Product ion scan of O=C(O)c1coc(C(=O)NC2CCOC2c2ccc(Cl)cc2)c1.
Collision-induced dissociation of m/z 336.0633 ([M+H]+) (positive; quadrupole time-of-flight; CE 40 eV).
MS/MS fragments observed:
strong (>30%): 125.0158 139.0031
medium (5-30%): 92.9977 120.9926 127.0546 128.0624 153.0111 163.0316
weak (<5%): 111.0063 146.0731 151.0316 181.0422
